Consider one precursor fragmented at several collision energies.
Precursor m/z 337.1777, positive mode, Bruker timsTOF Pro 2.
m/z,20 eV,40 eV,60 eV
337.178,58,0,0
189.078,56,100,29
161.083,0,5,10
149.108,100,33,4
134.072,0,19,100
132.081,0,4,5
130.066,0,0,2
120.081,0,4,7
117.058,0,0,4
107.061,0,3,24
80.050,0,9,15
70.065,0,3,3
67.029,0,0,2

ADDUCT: [M+H]+
FORMULA: C18H20N6O
SMILES: Cc1cc(C)n2nc(CC(=O)N3CCCC3c3ccccn3)nc2n1
